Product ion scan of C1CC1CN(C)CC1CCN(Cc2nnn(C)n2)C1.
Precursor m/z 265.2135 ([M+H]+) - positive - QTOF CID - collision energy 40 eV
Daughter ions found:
69.0455:4 70.0658:8 82.0658:3 84.0815:57 95.0863:5 96.0814:15 98.0970:100 108.0815:3 110.0969:2 115.1234:4 126.0782:3 138.1282:26 152.1189:7 169.1706:11 180.1254:5
